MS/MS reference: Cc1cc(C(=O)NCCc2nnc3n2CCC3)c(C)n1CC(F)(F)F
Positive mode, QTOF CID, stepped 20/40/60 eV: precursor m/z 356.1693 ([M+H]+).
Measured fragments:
107.0733 32
136.0876 202
179.0931 60
204.0636 999
356.1703 377
CCS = 184.9
